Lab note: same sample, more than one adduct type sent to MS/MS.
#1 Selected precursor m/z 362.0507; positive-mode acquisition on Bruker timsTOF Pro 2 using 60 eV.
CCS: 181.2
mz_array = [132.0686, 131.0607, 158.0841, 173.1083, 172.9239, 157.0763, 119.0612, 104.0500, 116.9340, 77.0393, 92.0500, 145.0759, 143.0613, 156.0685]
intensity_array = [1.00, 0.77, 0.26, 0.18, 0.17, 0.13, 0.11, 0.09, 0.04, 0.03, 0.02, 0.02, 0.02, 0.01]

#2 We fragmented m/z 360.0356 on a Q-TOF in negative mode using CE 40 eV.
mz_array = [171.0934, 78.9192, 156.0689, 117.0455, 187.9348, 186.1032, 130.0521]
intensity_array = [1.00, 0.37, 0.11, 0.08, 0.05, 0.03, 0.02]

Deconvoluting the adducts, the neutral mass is 361.0434 from 362.0507 as [M+H]+; 361.0429 from 360.0356 as [M-H]-.
Q: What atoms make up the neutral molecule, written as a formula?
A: C16H16BrN3O2
Q: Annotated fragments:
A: from the [M-H]- precursor, 187.9348 C5H3BrNO2-, 171.0934 C11H11N2-, 156.0689 C10H8N2-, 117.0455 C7H5N2-, 78.9192 Br-
Q: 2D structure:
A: CCCC(NC(=O)c1ccc(Br)o1)c1nc2ccccc2[nH]1
Q: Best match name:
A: N-[1-(1H-1,3-benzodiazol-2-yl)butyl]-5-bromofuran-2-carboxamide
